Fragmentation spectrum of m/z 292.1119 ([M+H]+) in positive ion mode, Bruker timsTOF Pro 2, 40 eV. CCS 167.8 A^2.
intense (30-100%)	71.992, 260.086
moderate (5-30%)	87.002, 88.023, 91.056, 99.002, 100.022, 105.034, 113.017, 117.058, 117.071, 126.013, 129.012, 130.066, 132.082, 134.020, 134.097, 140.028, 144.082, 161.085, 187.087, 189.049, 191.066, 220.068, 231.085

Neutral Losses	CH4O (methanol) to 260.086
Formula	C14H17N3O2S
Smiles	COCc1nsc(N2CCOC(c3ccccc3)C2)n1
